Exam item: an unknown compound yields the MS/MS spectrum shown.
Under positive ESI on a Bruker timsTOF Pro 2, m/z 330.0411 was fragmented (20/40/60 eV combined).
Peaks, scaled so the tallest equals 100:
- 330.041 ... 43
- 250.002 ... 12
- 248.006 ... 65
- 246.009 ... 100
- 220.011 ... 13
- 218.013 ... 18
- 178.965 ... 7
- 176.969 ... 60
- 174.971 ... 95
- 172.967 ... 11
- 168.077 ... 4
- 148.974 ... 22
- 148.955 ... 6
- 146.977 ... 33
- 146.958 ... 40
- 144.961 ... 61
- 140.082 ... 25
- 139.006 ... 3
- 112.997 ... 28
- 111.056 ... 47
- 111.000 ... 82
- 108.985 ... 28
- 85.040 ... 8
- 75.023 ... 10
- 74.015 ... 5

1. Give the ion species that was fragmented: [M+H]+
2. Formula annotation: C13H13Cl2N3O3
3. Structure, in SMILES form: n1c(C)noc1C(C)NC(=O)COc1cc(Cl)ccc1Cl
